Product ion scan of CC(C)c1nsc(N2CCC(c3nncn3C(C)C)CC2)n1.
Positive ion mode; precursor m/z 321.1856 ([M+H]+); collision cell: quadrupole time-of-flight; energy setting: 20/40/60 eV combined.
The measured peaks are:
- abundant [30-100%]: 321.1860 279.1389
- less abundant [5-30%]: 150.0905 183.0703 136.0874 178.1091 210.0813 114.0377 82.0655 108.0560
- low abundance [0-5%]: 149.0826 129.0486
CCS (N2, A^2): 174.4
